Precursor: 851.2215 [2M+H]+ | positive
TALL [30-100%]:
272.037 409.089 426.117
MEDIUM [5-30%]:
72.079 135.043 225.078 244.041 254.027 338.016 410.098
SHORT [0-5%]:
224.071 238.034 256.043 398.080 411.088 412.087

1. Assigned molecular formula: C18H23N3O5S2
2. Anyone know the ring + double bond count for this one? 9
3. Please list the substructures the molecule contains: amide; sulfonamide; benzene ring
4. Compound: 3-(diethylsulfamoyl)-4-methyl-N-(3-sulfamoylphenyl)benzamide
5. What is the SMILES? CCN(CC)S(=O)(=O)c1cc(C(=O)Nc2cccc(S(N)(=O)=O)c2)ccc1C
6. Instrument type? Bruker timsTOF Pro 2
7. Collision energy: 60 eV
8. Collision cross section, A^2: 268.0
